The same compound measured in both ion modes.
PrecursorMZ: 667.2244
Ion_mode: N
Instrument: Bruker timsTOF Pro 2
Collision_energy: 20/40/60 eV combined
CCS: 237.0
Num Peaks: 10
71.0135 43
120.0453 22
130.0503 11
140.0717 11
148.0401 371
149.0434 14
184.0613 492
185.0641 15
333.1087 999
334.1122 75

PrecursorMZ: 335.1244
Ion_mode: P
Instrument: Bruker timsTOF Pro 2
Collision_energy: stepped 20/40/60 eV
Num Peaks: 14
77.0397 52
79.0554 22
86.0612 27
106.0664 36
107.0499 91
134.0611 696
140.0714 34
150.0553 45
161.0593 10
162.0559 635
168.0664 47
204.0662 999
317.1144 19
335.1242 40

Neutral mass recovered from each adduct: 334.1158 from 667.2244 as [2M-H]-; 334.1171 from 335.1244 as [M+H]+.
{"formula": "C16H18N2O6", "fragments": "from the [2M-H]- precursor, 333.1087 C16H17N2O6-, 184.0613 C8H10NO4-, 148.0401 C8H6NO2-, 71.0135 C3H3O2-", "smiles": "O=C(O)C1COCCN1C(=O)CCN1C(=O)COc2ccccc21"}
